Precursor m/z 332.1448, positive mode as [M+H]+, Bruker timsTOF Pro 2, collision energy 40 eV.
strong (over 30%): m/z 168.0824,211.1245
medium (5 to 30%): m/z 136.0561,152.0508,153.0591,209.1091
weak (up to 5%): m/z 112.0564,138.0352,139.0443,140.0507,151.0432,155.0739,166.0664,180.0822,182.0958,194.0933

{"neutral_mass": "331.1366", "precursor_ion": "C14H23FN3O3S+", "fragments": "211.1245 C11H16FN2O+, 209.1091 C11H14FN2O+, 168.0824 C9H11FNO+", "formula": "C14H22FN3O3S", "rdbe": "5", "groups": "methoxy; aniline nitrogen; sulfonamide; benzene ring; piperazine; aryl fluoride", "smiles": "CCCNS(=O)(=O)N1CCN(c2ccc(F)cc2OC)CC1"}
